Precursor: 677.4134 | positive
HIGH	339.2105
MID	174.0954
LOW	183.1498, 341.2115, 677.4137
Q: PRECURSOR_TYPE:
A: [2M+H]+
Q: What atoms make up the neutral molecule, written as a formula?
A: C18H30N2O2S
Q: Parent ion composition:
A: C36H61N4O4S2+
Q: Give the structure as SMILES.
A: C1SCCC12CC(NC(=O)NC1CCCC(C3CC3)C1)CCO2
Q: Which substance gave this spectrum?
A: 1-(3-cyclopropylcyclohexyl)-3-{6-oxa-2-thiaspiro[4.5]decan-9-yl}urea
Q: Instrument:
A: Bruker timsTOF Pro 2
Q: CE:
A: 20 eV
Q: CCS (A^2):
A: 270.1
